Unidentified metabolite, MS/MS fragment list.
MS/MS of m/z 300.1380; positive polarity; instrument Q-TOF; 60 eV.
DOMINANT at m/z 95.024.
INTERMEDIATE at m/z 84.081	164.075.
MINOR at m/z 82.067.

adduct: [M+H]+
formula: C13H21N3O3S
smiles: O=S(C)(=O)CC1CCN(C(=O)c2ccnn2C(C)C)C1
